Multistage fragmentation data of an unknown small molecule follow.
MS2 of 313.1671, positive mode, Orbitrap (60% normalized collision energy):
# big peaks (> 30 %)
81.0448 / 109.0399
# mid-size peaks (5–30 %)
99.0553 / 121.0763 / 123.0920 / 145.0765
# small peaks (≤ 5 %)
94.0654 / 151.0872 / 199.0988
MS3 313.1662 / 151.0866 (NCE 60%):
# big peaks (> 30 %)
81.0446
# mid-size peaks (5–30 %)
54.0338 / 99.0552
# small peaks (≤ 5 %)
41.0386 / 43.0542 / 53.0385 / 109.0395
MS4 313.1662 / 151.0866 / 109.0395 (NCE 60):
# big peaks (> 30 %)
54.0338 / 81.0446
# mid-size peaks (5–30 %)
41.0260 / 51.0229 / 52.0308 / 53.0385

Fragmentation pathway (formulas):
C17H21N4O2+, minus C9H10N2O gives C8H11N2O+, minus C3H6 gives C5H5N2O+
- What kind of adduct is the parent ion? [M+H]+
- Which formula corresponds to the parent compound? C17H20N4O2
- Structure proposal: C1(=O)CCN(C(=O)Cc2ccn(C(C)C)n2)c2ccccc2N1
